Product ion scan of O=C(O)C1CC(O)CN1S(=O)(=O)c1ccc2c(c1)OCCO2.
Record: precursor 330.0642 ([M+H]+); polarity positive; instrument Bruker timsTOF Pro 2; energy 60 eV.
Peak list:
107.0136 100 C6H3O2+
135.0449 33 C8H7O2+
79.0188 8 C5H3O+
77.0395 7 C6H5+
86.0608 3 C4H8NO+
151.0390 3
